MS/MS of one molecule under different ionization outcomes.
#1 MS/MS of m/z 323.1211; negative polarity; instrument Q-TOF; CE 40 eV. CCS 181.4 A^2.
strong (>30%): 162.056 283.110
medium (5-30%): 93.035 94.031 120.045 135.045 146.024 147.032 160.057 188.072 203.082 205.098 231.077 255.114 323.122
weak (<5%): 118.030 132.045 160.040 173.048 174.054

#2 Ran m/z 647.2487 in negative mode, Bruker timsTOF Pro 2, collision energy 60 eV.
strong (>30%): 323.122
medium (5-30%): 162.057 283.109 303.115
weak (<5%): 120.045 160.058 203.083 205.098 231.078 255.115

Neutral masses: 324.1284 from 323.1211 as [M-H]-, 324.1280 from 647.2487 as [2M-H]-.
1. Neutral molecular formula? C16H18F2N2O3
2. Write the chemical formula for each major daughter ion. from the [M-H]- precursor, 283.110 C16H15N2O3-; 231.077 C12H11N2O3-; 203.082 C11H11N2O2-; 162.056 C9H8NO2-; 120.045 C7H6NO-
3. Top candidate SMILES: O=C(c1cccc(O)c1)N1CCN(C(=O)C2CC2C(F)F)CC1
